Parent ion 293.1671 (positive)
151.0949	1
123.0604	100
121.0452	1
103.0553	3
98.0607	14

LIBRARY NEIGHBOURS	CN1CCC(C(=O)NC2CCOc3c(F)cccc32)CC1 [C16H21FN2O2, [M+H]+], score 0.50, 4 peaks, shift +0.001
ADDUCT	[M+H]+
CANDIDATE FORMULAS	C14H26FO3P (-1.8 ppm), C16H21FN2O2 (+3.8 ppm), C21H21F (-9.9 ppm), C11H24N4O3S (+10.0 ppm); 18 CHNOPSFCl formulas within 10 ppm
FORMULA	C16H21FN2O2
SMILES	CCC(NC(=O)C1CCCC(=O)N1)c1ccc(C)c(F)c1
NAME	(2R)-N-[(1S)-1-(3-fluoro-4-methylphenyl)propyl]-6-oxopiperidine-2-carboxamide
INSTRUMENT	Bruker timsTOF Pro 2
COLLISION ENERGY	40 eV
CCS	179.7
